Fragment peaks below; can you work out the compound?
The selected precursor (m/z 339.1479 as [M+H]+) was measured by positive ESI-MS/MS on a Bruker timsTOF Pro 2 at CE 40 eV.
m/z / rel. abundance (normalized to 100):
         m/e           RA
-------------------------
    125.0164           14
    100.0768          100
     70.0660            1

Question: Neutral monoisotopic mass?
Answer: 338.1397
Question: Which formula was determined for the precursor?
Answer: C17H24ClN2O3+
Question: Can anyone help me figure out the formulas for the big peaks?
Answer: 125.0164 C7H6Cl+, 100.0768 C5H10NO+
Question: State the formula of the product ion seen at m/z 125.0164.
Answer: C7H6Cl+
Question: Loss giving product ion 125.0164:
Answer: C10H18N2O3
Question: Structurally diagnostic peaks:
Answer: 125.0164 = chlorobenzyl, 100.0768 = methylene-morpholinium
Question: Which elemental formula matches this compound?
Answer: C17H23ClN2O3
Question: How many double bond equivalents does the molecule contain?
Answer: 7
Question: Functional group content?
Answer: amide; tertiary amine; benzene ring; morpholine; aryl chloride
Question: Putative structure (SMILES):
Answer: O=C(CN1CCOCC1)NC1(Cc2ccc(Cl)cc2)CCOC1
